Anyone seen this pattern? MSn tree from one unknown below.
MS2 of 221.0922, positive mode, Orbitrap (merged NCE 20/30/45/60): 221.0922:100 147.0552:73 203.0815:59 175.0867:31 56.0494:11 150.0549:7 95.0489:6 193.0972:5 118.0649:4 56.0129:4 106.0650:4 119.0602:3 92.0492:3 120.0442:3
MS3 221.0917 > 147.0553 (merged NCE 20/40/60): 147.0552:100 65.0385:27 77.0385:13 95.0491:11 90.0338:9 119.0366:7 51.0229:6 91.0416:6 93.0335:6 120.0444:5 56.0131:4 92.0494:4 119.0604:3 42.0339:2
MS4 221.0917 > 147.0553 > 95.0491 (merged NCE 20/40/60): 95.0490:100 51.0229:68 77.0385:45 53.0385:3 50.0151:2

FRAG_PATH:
C11H13N2O3+ -(C3H6O2)-> C8H7N2O+ -(C2N2)-> C6H7O+
- State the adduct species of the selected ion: [M+H]+
- Elemental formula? C11H12N2O3
- Tentative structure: O=C(O)c1cccc(N2CCCNC2=O)c1
